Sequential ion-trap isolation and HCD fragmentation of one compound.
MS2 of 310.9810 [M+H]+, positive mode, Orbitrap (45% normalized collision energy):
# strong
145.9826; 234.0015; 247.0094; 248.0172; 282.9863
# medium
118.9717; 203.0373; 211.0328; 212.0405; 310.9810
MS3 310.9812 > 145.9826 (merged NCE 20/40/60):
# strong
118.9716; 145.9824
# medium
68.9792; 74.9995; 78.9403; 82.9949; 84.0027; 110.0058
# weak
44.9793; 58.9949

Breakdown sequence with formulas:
C13H9Cl2N2OS+ -(C8H4ClNO)-> C5H5ClNS+
- Identify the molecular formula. C13H8Cl2N2OS
- Molecular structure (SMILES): C1(=O)CN=C(c2ccccc2Cl)c2cc(Cl)sc2N1
